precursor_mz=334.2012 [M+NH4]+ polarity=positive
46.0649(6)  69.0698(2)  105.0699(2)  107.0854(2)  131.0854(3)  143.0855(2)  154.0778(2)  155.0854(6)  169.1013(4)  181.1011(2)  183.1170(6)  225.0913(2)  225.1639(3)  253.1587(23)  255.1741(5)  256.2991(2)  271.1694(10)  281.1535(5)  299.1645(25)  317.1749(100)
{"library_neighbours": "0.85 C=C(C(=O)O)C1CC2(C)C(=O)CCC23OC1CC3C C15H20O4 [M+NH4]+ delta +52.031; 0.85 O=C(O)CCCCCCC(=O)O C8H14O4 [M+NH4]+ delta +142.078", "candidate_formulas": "C19H24O4 (-0.3 ppm), C17H26F2OS (+0.4 ppm), C10H26FN4O4P (-0.6 ppm), C11H26ClFN4O3 (-1.2 ppm); 16 CHNOPSFCl formulas within 5 ppm", "formula": "C19H24O4", "smiles": "C=CC1(C)C=C2C(=O)OC(=O)C3=C(CCCC3(C)C)C2(O)CC1", "instrument": "Orbitrap ID-X, MSn scans merged into one pseudo-MS2", "collision_energy": "stepped or merged NCE 15/20/40/60"}
